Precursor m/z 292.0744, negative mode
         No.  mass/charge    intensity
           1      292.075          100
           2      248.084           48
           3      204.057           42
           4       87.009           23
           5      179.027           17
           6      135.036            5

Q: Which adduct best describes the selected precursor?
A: [M-H]-
Q: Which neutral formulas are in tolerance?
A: C13H12FN3O4 (+1.7 ppm), C8H12F5N3O3 (+6.1 ppm), C11H9F2N7O (-6.8 ppm), C11H12ClN7O (+8.5 ppm), C13H13ClFN5 (-9.1 ppm); 43 CHNOPSFCl formulas within 10 ppm
Q: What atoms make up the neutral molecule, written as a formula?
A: C13H12FN3O4
Q: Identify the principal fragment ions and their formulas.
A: 248.084 C12H11FN3O2-, 135.036 C7H4FN2-, 87.009 C3H3O3-
Q: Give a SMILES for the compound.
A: O=C(O)C1CN(C(=O)c2cc(F)cc3[nH]cnc23)CCO1
Q: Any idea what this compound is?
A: 4-(6-fluoro-1H-1,3-benzodiazole-4-carbonyl)morpholine-2-carboxylic acid
Q: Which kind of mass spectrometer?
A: Bruker timsTOF Pro 2
Q: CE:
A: 20 eV
Q: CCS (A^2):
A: 159.6
